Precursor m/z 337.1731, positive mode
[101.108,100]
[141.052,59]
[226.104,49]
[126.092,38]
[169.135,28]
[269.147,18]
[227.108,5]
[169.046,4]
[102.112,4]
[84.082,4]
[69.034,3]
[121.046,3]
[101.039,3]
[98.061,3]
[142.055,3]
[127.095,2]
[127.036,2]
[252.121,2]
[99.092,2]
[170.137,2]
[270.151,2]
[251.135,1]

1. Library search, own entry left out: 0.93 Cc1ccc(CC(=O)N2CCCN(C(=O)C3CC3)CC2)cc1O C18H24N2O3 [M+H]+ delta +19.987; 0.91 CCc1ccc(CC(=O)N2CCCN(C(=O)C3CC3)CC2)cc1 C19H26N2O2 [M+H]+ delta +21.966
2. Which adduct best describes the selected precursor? [M+H]+
3. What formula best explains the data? C18H22F2N2O2
4. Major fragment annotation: 226.104 C12H14F2NO+, 141.052 C8H7F2+, 101.108 C5H13N2+
5. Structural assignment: O=C(CCc1cccc(F)c1F)N1CCCN(C(=O)C2CC2)CC1
6. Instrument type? Bruker timsTOF Pro 2
7. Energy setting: 40 eV
8. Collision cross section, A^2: 172.1
